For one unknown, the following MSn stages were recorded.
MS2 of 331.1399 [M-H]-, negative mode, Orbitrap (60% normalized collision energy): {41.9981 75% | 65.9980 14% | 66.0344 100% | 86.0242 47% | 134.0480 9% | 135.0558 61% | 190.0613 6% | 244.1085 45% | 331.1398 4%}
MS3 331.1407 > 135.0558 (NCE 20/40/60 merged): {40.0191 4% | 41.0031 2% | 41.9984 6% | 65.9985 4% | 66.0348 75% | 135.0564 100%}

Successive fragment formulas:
C16H19N4O4- -(C9H12N2O3)-> C7H7N2O-
Formula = C16H20N4O4
Smiles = O=C(c1cc(=O)[nH]c(C2CC2)n1)N1CCC(N2CCOC2=O)CC1
